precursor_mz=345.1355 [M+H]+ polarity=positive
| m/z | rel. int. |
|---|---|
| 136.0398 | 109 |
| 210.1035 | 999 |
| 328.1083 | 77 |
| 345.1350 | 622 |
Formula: C20H16N4O2
Fragments: 328.1083 C20H14N3O2+, 210.1035 C13H12N3+, 136.0398 C7H6NO2+
Groups: amide, benzene ring, pyridine, imidazole
Smiles: c1ccccc1-n1c(NC(=O)c2c[nH]c(=O)cc2C)nc2ccccc21
Name: 4-methyl-6-oxo-N-(1-phenyl-1H-1,3-benzodiazol-2-yl)-1,6-dihydropyridine-3-carboxamide
Instrument: Bruker timsTOF Pro 2
Collision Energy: 20 eV
Ccs: 181.9
